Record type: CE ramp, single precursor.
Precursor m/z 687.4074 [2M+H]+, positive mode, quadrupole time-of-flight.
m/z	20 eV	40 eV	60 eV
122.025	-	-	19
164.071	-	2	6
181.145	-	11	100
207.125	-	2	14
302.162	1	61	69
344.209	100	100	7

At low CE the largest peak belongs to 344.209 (C18H26N5O2+); by high CE, 181.145 (C9H17N4+) is largest.
Propose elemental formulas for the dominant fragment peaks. 344.209 C18H26N5O2+; 302.162 C15H20N5O2+; 207.125 C10H15N4O+; 181.145 C9H17N4+; 122.025 C6H4NO2+. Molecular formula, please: C18H25N5O2. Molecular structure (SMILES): C1(c2nncn2CC)CCN(C(=O)c2ccc(OC(C)C)nc2)CC1.
